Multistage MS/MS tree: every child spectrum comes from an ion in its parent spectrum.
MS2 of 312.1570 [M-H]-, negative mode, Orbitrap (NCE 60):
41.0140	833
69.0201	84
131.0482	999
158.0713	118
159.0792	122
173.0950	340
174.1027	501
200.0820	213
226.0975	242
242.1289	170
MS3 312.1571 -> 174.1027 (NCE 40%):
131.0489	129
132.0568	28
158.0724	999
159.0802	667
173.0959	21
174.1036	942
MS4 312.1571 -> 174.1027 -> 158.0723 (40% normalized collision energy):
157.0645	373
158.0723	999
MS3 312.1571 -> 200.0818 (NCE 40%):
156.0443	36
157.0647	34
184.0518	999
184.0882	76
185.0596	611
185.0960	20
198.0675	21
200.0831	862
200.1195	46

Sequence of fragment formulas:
C15H18N7O- -(C5H6N4O)-> C10H12N3- -(CH4)-> C9H8N3-
C15H18N7O- -(C4H8N4)-> C11H10N3O-
FORMULA	C15H19N7O
SMILES	CC(C)c1nc2ccc(NC(=O)CCCn3cnnn3)cc2[nH]1
